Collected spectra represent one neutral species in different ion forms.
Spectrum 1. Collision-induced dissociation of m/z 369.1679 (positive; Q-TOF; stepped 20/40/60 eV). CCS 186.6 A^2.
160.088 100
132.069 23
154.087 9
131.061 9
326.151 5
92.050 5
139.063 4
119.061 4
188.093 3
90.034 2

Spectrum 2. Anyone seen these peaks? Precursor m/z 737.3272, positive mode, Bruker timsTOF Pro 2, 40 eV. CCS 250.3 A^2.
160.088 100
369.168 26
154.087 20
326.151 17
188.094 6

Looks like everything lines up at 368.1606 from 369.1679 as [M+H]+; 368.1600 from 737.3272 as [2M+H]+ neutral.
formula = C18H20N6O3
fragments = from the [M+H]+ precursor, 154.087 C8H12NO2+; 132.069 C8H8N2+; 131.061 C8H7N2+; 119.061 C7H7N2+; 92.050 C6H6N+
smiles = COc1ccc(OC)c(NC(=O)CNc2cccc(-n3nnnc3C)c2)c1
